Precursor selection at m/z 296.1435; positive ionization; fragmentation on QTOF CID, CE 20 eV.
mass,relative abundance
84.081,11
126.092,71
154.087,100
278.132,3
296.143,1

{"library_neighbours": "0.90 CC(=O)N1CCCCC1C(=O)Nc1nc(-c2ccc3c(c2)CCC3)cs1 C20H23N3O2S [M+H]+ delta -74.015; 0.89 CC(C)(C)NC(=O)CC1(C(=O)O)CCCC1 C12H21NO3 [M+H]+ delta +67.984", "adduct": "[M+H]+", "neutral_mass": "295.1354", "formula": "C14H21N3O2S", "smiles": "CCc1cnc(CNC(=O)C2CCCCN2C(C)=O)s1"}
